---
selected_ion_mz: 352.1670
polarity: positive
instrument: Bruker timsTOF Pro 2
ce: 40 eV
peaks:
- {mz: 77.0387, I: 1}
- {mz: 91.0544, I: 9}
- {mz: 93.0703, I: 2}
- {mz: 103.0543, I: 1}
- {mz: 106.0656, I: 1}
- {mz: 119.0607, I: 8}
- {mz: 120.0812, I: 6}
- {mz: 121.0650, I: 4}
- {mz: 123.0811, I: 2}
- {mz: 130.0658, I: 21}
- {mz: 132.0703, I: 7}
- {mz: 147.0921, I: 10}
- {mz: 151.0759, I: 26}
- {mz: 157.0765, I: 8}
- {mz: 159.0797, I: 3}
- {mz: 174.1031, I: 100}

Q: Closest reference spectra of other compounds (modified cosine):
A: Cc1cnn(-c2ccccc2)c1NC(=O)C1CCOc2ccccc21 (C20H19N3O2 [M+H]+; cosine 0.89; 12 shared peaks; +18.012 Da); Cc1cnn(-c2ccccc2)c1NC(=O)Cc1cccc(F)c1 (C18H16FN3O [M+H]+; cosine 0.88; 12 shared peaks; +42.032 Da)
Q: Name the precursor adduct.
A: [M+H]+
Q: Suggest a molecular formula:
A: C20H21N3O3
Q: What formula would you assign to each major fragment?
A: 174.1031 C10H12N3+; 157.0765 C10H9N2+; 151.0759 C9H11O2+; 121.0650 C8H9O+; 120.0812 C8H10N+; 91.0544 C7H7+
Q: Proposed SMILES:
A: COc1cccc(OC)c1CC(=O)Nc1c(C)cnn1-c1ccccc1
Q: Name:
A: 2-(2,6-dimethoxyphenyl)-N-(4-methyl-1-phenyl-1H-pyrazol-5-yl)acetamide
